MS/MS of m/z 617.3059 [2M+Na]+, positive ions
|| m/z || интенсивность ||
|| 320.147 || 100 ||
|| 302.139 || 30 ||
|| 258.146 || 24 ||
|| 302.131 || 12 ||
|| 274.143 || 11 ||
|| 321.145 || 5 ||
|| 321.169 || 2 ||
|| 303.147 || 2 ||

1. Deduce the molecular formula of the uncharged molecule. C15H23NO5
2. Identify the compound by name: 1-[1-(cyclobutoxycarbonyl)-3-hydroxypiperidin-3-yl]cyclobutane-1-carboxylic acid
3. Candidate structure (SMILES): C1CN(C(=O)OC2CCC2)CC(O)(C2(C(=O)O)CCC2)C1
4. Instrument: Bruker timsTOF Pro 2
5. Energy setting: 60 eV
6. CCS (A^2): 240.4
